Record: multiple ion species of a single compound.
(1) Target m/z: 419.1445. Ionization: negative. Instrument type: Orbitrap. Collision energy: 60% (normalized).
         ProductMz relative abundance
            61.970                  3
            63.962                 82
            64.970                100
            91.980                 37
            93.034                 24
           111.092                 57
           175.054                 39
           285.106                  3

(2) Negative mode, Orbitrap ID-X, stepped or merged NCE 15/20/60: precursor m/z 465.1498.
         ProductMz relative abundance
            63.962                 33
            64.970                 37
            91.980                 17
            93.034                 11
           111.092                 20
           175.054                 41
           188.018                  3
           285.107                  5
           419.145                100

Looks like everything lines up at 420.1518 from 419.1445 as [M-H]-; 420.1516 from 465.1498 as [M+HCOO]- neutral.
Chemical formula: C21H25FN2O4S
Give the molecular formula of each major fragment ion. from the [M-H]- precursor, 111.092 C6H11N2-; 91.980 CH2NO2S-; 64.970 HO2S-; 63.962 O2S-; 61.970 NOS-
Best-matching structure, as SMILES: O=C(COc1ccccc1)N1CCC(CNS(=O)(=O)Cc2cccc(F)c2)CC1
